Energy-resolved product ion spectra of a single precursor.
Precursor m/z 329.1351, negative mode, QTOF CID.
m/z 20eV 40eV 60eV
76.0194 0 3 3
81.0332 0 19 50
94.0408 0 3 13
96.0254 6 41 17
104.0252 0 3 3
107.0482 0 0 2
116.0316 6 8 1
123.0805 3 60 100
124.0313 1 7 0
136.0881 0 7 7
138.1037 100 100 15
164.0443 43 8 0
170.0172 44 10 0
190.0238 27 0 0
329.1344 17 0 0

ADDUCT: [M-H]-
FORMULA: C13H17F3N6O
NAME: 3-(1-methyl-3-propyl-1H-pyrazol-5-yl)-1-[1-(2,2,2-trifluoroethyl)-1H-pyrazol-3-yl]urea
SMILES: CCCc1cc(NC(=O)Nc2ccn(CC(F)(F)F)n2)n(C)n1
